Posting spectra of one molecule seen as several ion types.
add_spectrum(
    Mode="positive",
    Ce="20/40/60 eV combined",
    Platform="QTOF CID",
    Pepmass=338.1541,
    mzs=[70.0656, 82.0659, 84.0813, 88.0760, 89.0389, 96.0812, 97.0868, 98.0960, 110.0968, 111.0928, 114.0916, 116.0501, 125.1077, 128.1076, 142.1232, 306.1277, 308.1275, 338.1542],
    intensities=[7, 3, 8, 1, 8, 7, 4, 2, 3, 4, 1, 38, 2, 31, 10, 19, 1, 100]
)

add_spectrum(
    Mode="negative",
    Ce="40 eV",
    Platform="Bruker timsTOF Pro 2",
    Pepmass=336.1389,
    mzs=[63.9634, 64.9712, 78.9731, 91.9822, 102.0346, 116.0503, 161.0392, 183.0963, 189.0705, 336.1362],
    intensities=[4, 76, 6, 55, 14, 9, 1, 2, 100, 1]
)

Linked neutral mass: 337.1468 from 338.1541 as [M+H]+; 337.1462 from 336.1389 as [M-H]-
{"formula": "C16H23N3O3S", "fragments": "from the [M-H]- precursor, 189.0705 C7H13N2O2S-, 116.0503 C8H6N-, 102.0346 C7H4N-, 91.9822 CH2NO2S-, 64.9712 HO2S-", "smiles": "COCCN1CCCC1CNS(=O)(=O)Cc1cccc(C#N)c1", "name": "1-(3-cyanophenyl)-N-{[1-(2-methoxyethyl)pyrrolidin-2-yl]methyl}methanesulfonamide"}
